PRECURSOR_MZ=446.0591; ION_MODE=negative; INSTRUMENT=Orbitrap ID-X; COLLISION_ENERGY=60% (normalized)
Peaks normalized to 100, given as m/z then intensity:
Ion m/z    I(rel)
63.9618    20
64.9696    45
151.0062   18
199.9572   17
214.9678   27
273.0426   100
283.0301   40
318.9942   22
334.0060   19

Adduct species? [M-H]-. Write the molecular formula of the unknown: C20H18ClN3O5S. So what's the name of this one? 1-[4-CHLORO-3-(5-PHENYL-1,3,4-OXADIAZOL-2-YL)BENZENESULFONYL]PIPERIDINE-4-CARBOXYLIC ACID. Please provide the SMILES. O=C(O)C1CCN(S(=O)(=O)c2ccc(Cl)c(-c3nnc(-c4ccccc4)o3)c2)CC1.
